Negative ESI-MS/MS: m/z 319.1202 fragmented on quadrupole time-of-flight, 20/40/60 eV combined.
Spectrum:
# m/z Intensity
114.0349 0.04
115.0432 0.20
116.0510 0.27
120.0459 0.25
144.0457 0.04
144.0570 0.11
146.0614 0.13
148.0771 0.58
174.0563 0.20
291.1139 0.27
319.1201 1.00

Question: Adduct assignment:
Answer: [M-H]-
Question: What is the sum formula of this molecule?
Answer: C18H16N4O2
Question: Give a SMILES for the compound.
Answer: O=C(c1ccc(-n2ccnn2)cc1)N1CCCc2cccc(O)c21
Question: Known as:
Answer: 1-[4-(1H-1,2,3-triazol-1-yl)benzoyl]-1,2,3,4-tetrahydroquinolin-8-ol
